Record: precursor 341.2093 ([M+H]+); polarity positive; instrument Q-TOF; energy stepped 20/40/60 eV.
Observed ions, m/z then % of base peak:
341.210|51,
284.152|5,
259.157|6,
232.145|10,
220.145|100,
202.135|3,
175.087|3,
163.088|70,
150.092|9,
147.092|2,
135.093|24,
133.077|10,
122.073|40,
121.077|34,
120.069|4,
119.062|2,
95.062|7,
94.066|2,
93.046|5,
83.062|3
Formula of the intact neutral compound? C18H24N6O. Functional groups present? lactam; aniline nitrogen; imidazole; pyrimidine. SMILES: Cc1cnc(NCC2CCC(=O)N(C3CC3)C2c2nccn2C)nc1.
